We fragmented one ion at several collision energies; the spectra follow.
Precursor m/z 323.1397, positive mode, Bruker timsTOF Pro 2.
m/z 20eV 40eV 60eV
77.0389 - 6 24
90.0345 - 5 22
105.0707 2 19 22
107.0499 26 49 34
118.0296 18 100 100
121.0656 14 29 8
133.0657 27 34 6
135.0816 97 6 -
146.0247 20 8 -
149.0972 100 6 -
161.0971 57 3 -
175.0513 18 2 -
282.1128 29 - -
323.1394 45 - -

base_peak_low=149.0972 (C10H13O+); base_peak_high=118.0296 (C7H4NO+)
{"adduct": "[M+H]+", "fragments": "175.0513 C9H7N2O2+; 161.0971 C11H13O+; 149.0972 C10H13O+; 146.0247 C8H4NO2+; 135.0816 C9H11O+; 133.0657 C9H9O+; 121.0656 C8H9O+; 118.0296 C7H4NO+", "formula": "C19H18N2O3", "smiles": "CCOc1ccc(C2CC2NC(=O)c2nccc3occc23)cc1"}
